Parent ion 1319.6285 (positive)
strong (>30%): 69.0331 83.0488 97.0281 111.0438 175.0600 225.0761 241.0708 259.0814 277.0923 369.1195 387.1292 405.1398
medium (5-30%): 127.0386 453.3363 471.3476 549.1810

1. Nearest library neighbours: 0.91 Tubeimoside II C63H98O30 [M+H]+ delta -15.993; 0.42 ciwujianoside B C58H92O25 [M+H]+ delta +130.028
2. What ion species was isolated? [M+H]+
3. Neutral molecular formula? C63H98O29
4. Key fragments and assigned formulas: 405.1398 C17H25O11+, 277.0923 C11H17O8+, 259.0814 C11H15O7+, 175.0600 C7H11O5+, 111.0438 C6H7O2+, 97.0281 C5H5O2+, 83.0488 C5H7O+, 69.0331 C4H5O+
5. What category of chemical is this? Lipids and lipid-like molecules > Prenol lipids
6. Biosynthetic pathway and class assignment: Terpenoids > Triterpenoids
7. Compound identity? Tubeimoside 1
8. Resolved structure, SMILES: CC1OC(OC2C(OC(=O)C34C=CC5(C)C(=CCC6C7(C)CC(O)C(OC8OC(CO)C(O)C(O)C8OC8OCC(OC(=O)CC(C)(O)CC(=O)O)C(O)C8O)C(C)(C)C7CCC65C)C3CC(C)(C)CC4)OCC(O)C2OC2OCC(O)C(O)C2O)C(O)C(O)C1O
9. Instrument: Orbitrap ID-X
10. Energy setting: merged NCE 15/20/60
